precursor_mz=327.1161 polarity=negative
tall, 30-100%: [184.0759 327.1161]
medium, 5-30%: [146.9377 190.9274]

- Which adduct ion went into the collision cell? [M-H]-
- Predicted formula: C18H20N2O2S
- PRECURSOR_FORMULA: C18H19N2O2S-
- Degree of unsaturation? 10
- Putative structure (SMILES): c1(NC(=S)NCC2CCCO2)ccc(Oc2ccccc2)cc1
- Identity: 1-(4-phenoxyphenyl)-3-(tetrahydrofuran-2-ylmethyl)thiourea
- Instrument: Orbitrap ID-X
- Energy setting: 20% (normalized)
